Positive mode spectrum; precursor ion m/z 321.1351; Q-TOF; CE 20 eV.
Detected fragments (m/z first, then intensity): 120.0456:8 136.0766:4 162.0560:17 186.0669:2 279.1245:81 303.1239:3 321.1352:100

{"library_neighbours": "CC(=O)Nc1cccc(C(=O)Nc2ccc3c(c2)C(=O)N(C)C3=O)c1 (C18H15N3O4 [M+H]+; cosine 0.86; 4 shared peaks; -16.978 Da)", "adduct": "[M+H]+", "formula": "C18H16N4O2", "precursor_ion": "C18H17N4O2+", "fragments": "279.1245 C16H15N4O+; 162.0560 C9H8NO2+; 120.0456 C7H6NO+", "neutral_losses": "C2H2O (ketene) to 279.1245", "smiles": "CC(=O)Nc1ccc(C(=O)Nc2ccc(-c3cc[nH]n3)cc2)cc1"}
